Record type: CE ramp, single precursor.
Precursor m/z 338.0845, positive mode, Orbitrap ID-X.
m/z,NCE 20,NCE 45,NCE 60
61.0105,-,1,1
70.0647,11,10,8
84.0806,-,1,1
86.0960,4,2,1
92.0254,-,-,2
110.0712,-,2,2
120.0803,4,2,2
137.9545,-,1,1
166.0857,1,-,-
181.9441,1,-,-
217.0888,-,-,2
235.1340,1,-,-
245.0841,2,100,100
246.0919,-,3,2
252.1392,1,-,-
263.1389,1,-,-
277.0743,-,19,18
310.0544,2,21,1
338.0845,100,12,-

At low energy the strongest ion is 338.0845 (C19H16NO3S+), but at high energy 245.0841 (C17H11NO+) outgrows it.
Q: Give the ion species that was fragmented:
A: [M+H]+
Q: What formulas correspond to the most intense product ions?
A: 310.0544 C17H12NO3S+, 245.0841 C17H11NO+
Q: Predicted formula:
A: C19H15NO3S
Q: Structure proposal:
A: CCS(=O)(=O)c1ccc2oc(-c3ccc4ccccc4c3)nc2c1
Q: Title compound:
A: Ezutromid
